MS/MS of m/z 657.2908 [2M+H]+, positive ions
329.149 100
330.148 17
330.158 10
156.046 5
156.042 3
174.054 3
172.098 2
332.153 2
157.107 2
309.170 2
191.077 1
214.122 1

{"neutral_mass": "328.1423", "formula": "C18H20N2O4", "rdbe": "10", "groups": "carboxylic acid, amide, benzene ring, pyridine", "smiles": "OC(=O)CCN(CC1CCCO1)C(=O)c1cncc2ccccc12", "instrument": "Bruker timsTOF Pro 2", "collision_energy": "40 eV", "ccs": "251.2"}
